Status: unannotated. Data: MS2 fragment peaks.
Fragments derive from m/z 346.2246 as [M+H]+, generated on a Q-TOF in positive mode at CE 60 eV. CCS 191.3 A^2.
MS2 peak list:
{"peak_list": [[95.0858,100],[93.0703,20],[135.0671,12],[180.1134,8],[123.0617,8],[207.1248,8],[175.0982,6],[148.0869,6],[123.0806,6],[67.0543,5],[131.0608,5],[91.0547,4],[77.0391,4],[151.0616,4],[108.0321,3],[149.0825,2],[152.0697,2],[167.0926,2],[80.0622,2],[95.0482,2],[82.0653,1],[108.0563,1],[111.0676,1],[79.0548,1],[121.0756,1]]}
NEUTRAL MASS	345.2165
PRECURSOR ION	C18H28N5O2+
FRAGMENTS	207.1248 C10H15N4O+, 180.1134 C9H14N3O+, 175.0982 C9H11N4+, 148.0869 C8H10N3+, 135.0671 C6H7N4+, 123.0806 C8H11O+, 95.0858 C7H11+, 93.0703 C7H9+
FORMULA	C18H27N5O2
SMILES	O=C(NCC1CC(OC)CN1c1cc(N)ncn1)C(C)=C1CCCC1
